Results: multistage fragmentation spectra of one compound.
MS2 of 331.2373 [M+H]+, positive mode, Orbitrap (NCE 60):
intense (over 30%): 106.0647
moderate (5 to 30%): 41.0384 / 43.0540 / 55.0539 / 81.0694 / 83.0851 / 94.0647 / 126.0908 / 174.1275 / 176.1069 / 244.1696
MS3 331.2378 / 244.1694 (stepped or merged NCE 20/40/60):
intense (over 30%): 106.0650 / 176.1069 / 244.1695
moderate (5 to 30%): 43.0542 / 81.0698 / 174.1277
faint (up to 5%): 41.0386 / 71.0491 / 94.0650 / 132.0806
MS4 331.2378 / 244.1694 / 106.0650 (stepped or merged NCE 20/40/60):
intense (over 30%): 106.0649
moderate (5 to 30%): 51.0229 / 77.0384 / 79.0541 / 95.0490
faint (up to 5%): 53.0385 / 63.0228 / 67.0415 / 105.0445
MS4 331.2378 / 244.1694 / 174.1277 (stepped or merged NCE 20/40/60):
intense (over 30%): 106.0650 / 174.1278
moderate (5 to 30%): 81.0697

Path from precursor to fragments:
C20H31N2O2+, minus C4H9NO gives C16H22NO+, minus C9H14O gives C7H8N+
C20H31N2O2+, minus C4H9NO gives C16H22NO+, minus C4H6O gives C12H16N+
1. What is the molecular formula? C20H30N2O2
2. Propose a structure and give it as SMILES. O=C(NC(C)C)C1(c2ccc(NC(=O)C(C)C)cc2)CCCCC1
